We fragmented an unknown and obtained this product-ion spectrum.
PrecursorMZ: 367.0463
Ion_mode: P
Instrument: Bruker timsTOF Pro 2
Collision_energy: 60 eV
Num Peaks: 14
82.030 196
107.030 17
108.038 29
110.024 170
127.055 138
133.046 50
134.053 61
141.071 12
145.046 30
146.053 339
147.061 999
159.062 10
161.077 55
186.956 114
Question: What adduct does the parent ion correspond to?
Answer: [M+H]+
Question: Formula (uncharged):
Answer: C16H16BrFN2O2
Question: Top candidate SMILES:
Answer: Cc1cc(C(=O)NC(CC2CC2)c2cc(F)cc(Br)c2)on1
